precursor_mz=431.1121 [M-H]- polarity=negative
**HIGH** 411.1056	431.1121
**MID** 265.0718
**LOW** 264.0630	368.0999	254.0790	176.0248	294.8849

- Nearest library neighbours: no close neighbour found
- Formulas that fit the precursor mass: C14H22ClN8O4P (+0.8 ppm), C15H18F2N6O7 (-2.6 ppm), C21H16F4N4O2 (-3.6 ppm), C16H17ClN10O3 (+4.7 ppm); 128 CHNOPSFCl formulas within 5 ppm
- Provide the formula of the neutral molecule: C21H16F4N4O2
- Main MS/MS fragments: 411.1056 C21H14F3N4O2-; 368.0999 C20H13F3N3O-
- To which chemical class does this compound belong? Benzene and substituted derivatives / Trifluoromethylbenzenes
- What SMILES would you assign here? c1cc(C2CC(=O)NC(C)=C2C(=O)Nc2cc3cn[nH]c3cc2F)ccc1C(F)(F)F
- Which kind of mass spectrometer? Orbitrap ID-X
- Which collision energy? 20% (normalized)
